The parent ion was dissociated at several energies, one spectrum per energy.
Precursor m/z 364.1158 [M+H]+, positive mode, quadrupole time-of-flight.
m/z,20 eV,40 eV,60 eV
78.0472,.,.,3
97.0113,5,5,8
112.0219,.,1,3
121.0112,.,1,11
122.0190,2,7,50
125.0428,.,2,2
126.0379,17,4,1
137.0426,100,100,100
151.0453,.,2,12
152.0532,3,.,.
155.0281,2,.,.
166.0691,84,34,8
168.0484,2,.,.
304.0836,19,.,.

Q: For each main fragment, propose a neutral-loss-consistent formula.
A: 304.0836 C16H18NOS2+; 166.0691 C9H12NS+; 151.0453 C8H9NS+; 137.0426 C8H9S+; 126.0379 C6H8NS+; 122.0190 C7H6S+; 121.0112 C7H5S+
Q: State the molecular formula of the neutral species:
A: C17H21N3O2S2
Q: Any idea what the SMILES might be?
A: s1cccc1C(CC(=O)N(C)Cc1ccc(SC)cc1)NC(N)=O
